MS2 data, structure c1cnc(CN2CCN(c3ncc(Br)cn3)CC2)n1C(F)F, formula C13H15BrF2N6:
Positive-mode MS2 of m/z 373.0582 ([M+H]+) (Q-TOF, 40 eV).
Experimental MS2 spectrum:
High (above 30% of base peak): 199.982 [C6H7BrN3+] 225.998 [C8H9BrN3+] 240.001 [C8H9BrN4+] 255.025 [C9H12BrN4+]
Mid (5-30%): 82.066 [C5H8N+] 197.966 [C6H5BrN3+] 223.983 [C8H7BrN3+]
Low (below 5%): 173.967 [C4H5BrN3+] 211.982 [C7H7BrN3+] 213.994
Ion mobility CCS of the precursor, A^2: 178.1
